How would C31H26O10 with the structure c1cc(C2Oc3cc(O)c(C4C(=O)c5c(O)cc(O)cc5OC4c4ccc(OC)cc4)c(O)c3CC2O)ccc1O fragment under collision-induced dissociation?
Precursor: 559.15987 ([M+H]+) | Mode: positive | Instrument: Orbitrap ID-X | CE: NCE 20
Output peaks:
High: 153.01826 [C7H5O4+] 271.09683 [C16H15O4+] 297.07622 [C17H13O5+]
Mid: 245.08094 [C14H13O4+] 269.08109 [C16H13O4+] 327.04983 [C17H11O7+] 407.14917 [C24H23O6+] 423.10735 [C23H19O8+] 435.10749 [C24H19O8+]
Low: 107.04918 [C7H7O+] 149.05987 [C9H9O2+] 285.07612 [C16H13O5+] 389.13805 [C24H21O5+] 405.13400 [C24H21O6+] 433.12816 [C25H21O7+]
